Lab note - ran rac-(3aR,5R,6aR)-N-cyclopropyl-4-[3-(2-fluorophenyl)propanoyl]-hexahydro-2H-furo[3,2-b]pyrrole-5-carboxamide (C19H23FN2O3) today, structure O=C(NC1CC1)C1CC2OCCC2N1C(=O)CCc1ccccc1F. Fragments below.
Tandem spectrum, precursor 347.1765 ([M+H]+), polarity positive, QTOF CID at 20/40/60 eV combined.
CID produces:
+ (≤ 5 %) | 77.039; 109.045 [C7H6F+]
++ (5–30 %) | 103.055; 123.061 [C8H8F+]; 197.129; 347.177 [C19H24FN2O3+]
+++ (> 30 %) | 94.066; 112.076 [C6H10NO+]; 262.125 [C15H17FNO2+]
Collision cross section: 174.3
